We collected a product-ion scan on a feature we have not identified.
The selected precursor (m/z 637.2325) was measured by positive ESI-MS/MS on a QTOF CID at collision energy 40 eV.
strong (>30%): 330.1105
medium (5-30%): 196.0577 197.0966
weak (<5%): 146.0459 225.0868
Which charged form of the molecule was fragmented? [2M+Na]+. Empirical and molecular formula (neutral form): C19H17NO3. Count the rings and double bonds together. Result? 12. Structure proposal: COc1ccc(C(NC(=O)c2ccco2)c2ccccc2)cc1. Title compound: N-[(4-methoxyphenyl)(phenyl)methyl]furan-2-carboxamide.
